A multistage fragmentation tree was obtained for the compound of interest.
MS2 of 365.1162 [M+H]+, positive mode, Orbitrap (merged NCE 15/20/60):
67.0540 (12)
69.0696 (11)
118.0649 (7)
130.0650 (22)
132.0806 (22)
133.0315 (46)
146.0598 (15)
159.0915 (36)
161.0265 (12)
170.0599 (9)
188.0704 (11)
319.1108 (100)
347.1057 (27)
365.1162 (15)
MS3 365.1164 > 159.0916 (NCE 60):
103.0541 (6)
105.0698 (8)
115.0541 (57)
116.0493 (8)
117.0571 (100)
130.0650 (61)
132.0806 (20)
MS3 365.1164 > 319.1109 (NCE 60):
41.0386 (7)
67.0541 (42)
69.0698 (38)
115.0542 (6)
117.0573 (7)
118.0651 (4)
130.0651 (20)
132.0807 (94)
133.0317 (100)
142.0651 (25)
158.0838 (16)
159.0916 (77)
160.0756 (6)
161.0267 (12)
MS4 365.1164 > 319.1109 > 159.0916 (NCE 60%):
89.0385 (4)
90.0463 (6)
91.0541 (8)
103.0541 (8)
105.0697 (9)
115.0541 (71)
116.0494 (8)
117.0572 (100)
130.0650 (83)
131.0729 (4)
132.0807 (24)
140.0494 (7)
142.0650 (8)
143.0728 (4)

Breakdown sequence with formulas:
C17H21N2O5S+ -(C7H10O5S)-> C10H11N2+
C17H21N2O5S+ -(CH2O2)-> C16H19N2O3S+ -(C6H8O3S)-> C10H11N2+
1. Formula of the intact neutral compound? C17H20N2O5S
2. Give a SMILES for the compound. O=C(CC1CCS(=O)(=O)C1)NC(Cc1c[nH]c2ccccc12)C(=O)O
